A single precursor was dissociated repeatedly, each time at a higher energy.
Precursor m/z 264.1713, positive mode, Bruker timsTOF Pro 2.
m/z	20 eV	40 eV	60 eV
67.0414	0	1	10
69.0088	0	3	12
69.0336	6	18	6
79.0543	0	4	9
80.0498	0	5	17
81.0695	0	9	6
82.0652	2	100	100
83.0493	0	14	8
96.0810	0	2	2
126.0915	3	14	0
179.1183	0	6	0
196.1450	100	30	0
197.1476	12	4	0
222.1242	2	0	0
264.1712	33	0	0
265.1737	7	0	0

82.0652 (C5H8N+) becomes the base peak at high energy, while 196.1450 (C10H18N3O+) holds that role at low energy.
ADDUCT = [M+H]+
FORMULA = C14H21N3O2
SMILES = CCc1noc(CC2CCN(C(=O)C3CC3)CC2)n1
